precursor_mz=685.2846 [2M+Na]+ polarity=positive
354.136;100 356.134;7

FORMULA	C16H21N5OS
INSTRUMENT	Bruker timsTOF Pro 2
COLLISION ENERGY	40 eV
CCS	253.9
